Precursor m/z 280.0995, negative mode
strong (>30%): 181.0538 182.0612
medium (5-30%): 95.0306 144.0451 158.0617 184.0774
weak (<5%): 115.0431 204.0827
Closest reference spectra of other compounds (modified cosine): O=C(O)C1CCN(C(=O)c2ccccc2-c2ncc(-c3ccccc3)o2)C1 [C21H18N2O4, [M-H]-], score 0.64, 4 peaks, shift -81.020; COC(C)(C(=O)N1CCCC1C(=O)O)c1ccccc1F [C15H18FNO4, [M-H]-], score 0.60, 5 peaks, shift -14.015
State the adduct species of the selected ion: [M-H]-
State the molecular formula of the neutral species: C14H16FNO4
MS2 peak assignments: 204.0827 C12H11FNO-, 182.0612 C12H8NO-, 144.0451 C9H6NO-, 115.0431 C8H5N-, 95.0306 C6H4F-
Putative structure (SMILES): COCC1(C(=O)O)CCCN1C(=O)c1ccccc1F
MS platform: Bruker timsTOF Pro 2
CE: 40 eV
Collision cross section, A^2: 160.5
